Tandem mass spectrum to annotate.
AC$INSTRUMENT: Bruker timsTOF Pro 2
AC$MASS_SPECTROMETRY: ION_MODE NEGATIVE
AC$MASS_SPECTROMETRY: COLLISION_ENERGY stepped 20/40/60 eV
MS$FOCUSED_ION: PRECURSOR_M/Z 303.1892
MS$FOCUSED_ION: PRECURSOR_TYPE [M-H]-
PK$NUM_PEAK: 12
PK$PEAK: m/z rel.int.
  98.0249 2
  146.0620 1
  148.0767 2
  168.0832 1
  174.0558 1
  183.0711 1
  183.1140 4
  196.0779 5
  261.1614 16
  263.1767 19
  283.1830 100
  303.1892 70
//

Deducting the [M-H]- adduct from the precursor gives 303.1892 + 1.0073 = 304.1965 Da.
13 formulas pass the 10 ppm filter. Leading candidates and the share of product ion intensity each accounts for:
C15H26F2N2O2 +0.8 ppm, 71%
C16H30FO2P -0.9 ppm, 65%
C17H30ClFO -1.5 ppm, 65%
C10H24N8O3 -2.2 ppm, 4%
Second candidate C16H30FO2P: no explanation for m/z 183.1140. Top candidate C15H26F2N2O2: C9H15N2O2-.
We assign C15H26F2N2O2, which fits the MS/MS peaks best (+0.8 ppm; RDBE = 3).
Sub-formulas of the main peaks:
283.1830 C15H24FN2O2-, loss of hydrogen fluoride (FH)
263.1767 C15H23N2O2-, loss of F2H2
196.0779 C10H11FNO2-, loss of C5H14FN
183.1140 C9H15N2O2-, loss of C6H10F2
Likely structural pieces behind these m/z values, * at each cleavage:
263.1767 *C1(*)CCC(C(=O)NC(CO)CN2CCCCC2)CC1
183.1140 *C(=O)NC(CO)CN1CCCCC1
The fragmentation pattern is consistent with O=C(NC(CO)CN1CCCCC1)C1CCC(F)(F)CC1, formula C15H26F2N2O2.
Without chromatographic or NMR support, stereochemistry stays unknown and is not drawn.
